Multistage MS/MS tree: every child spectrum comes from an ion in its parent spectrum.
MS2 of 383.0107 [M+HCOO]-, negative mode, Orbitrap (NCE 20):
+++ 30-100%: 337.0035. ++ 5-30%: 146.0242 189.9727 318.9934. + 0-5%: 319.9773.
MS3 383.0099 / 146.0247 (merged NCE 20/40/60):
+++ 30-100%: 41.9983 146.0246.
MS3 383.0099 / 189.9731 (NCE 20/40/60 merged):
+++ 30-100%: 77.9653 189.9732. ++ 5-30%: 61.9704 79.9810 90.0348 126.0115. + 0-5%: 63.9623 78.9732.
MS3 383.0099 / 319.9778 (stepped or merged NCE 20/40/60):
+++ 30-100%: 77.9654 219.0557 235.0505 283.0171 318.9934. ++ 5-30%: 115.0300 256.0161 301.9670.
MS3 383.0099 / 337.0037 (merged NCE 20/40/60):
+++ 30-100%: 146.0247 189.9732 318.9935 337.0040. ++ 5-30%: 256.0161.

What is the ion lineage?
C15H12ClN2O6S-, minus C7H8ClNO4S gives C8H4NO2-
C15H12ClN2O6S-, minus C9H7NO4 gives C6H5ClNO2S-
C15H12ClN2O6S-, minus CH5NO2 gives C14H7ClNO4S-
C15H12ClN2O6S-, minus CH2O2 gives C14H10ClN2O4S-
- What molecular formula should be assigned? C14H11ClN2O4S
- What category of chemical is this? Isoindolines
- Record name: chlorthalidone
- Which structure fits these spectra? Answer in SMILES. NS(=O)(=O)c1cc(C2(O)NC(=O)c3ccccc32)ccc1Cl
